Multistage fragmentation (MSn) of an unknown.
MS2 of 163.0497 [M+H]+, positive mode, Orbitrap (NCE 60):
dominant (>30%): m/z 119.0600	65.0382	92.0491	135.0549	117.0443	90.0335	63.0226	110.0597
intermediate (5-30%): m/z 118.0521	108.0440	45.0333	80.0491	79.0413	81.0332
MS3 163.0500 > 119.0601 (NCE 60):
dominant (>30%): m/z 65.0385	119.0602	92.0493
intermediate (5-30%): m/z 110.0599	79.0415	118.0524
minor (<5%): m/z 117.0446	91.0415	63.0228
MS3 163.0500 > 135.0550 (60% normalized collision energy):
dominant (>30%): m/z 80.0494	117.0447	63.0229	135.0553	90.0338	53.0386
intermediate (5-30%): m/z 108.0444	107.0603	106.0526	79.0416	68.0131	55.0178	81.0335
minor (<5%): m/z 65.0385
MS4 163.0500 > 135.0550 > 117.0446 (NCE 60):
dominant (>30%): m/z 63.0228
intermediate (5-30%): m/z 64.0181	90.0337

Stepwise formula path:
C8H7N2O2+ -(CO2)-> C7H7N2+
C8H7N2O2+ -(CO)-> C7H7N2O+ -(H2O)-> C7H5N2+
{"formula": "C8H6N2O2", "smiles": "O=C(O)c1cnc2[nH]ccc2c1"}
